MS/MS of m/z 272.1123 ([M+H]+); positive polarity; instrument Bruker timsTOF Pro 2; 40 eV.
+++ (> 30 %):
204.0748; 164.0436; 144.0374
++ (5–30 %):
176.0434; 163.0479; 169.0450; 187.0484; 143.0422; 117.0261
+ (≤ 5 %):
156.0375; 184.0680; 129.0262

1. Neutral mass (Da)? 271.1045
2. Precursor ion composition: C11H13F3N5+
3. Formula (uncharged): C11H12F3N5
4. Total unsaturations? 7
5. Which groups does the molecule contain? aniline nitrogen, pyrazole, pyrimidine, trifluoromethyl
6. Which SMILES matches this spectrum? CC(Cn1cccn1)Nc1nccc(C(F)(F)F)n1
